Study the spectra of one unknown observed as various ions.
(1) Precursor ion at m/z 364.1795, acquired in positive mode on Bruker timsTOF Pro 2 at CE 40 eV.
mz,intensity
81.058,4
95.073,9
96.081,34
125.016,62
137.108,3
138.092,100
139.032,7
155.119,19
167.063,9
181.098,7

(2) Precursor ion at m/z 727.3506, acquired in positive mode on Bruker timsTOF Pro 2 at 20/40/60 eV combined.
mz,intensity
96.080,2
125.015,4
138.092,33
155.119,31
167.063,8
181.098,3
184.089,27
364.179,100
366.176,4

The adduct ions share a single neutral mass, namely 363.1722 from 364.1795 as [M+H]+, 363.1717 from 727.3506 as [2M+H]+.
Molecular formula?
C19H26ClN3O2
Which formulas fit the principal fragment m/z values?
from the [2M+H]+ precursor, 364.179 C19H27ClN3O2+; 184.089 C10H15ClN+; 167.063 C10H12Cl+; 155.119 C8H15N2O+; 138.092 C8H12NO+
Report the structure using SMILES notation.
Cc1noc(C)c1CC(C)NC(=O)NCC(C)(C)c1cccc(Cl)c1
